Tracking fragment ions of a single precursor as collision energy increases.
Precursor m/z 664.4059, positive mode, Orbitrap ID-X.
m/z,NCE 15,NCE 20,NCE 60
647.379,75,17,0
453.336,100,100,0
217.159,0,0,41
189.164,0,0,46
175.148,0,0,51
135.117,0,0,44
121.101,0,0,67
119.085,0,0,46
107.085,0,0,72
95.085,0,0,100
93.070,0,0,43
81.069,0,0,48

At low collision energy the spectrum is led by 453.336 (C30H45O3+); at high energy, 95.085 (C7H11+) takes over.
ADDUCT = [M+NH4]+
FRAGMENTS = 647.379 C36H55O10+, 453.336 C30H45O3+, 217.159 C15H21O+, 189.164 C14H21+, 175.148 C13H19+, 135.117 C10H15+, 121.101 C9H13+, 119.085 C9H11+
FORMULA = C36H54O10
CLASS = Lipids and lipid-like molecules > Prenol lipids
NP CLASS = Terpenoids / Triterpenoids
SMILES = CC1(C(=O)O)CCC2(C)CCC3(C)C(=CC(=O)C4C5(C)CCC(OC6OC(C(=O)O)C(O)C(O)C6O)C(C)(C)C5CCC43C)C2C1
NAME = Monoglucuronylglycyrrhetinic acid
MAIN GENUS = Glycyrrhiza
